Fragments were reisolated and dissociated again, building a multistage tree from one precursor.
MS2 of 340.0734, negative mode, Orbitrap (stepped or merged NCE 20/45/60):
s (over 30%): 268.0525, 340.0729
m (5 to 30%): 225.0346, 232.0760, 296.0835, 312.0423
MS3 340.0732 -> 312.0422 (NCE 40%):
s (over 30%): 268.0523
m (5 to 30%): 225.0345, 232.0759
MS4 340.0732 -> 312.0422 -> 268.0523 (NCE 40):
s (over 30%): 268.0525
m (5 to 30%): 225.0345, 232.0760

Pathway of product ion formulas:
C19H15ClNO3- -(C2H4)-> C17H11ClNO3- -(CO2)-> C16H11ClNO-
{"adduct": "[M-H]-", "formula": "C19H16ClNO3", "class": "Indolecarboxylic acids and derivatives", "smiles": "O=C(O)c1c[nH]c2cc(Cl)c(-c3ccc(C4(O)CCC4)cc3)cc12"}
